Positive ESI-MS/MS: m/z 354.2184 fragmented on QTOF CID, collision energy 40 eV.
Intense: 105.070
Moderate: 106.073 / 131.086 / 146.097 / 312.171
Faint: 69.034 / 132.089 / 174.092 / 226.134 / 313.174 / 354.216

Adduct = [M+H]+
Neutral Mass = 353.2103
Precursor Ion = C21H28N3O2+
Fragments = 312.171 C18H22N3O2+; 174.092 C11H12NO+; 146.097 C10H12N+; 131.086 C10H11+; 105.070 C8H9+
Formula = C21H27N3O2
Groups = amide, benzene ring, pyrazole
Smiles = c1cccc2c1CCCN(C(=O)C1CCOC1c1cnn(C(C)C)c1)C2
